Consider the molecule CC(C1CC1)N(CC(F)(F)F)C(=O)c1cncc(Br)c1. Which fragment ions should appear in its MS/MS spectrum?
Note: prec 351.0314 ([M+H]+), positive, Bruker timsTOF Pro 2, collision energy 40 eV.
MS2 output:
# large (above 30% of base peak)
282.9694 [C8H7BrF3N2O+]
# medium (5-30%)
156.9526 [C5H4BrN+]; 157.9607; 183.9397 [C6H3BrNO+]; 185.9554 [C6H5BrNO+]; 262.9634 [C8H6BrF2N2O+]
# small (below 5%)
155.9448 [C5H3BrN+]; 196.9719; 212.9663 [C7H6BrN2O+]; 242.9569 [C8H5BrFN2O+]
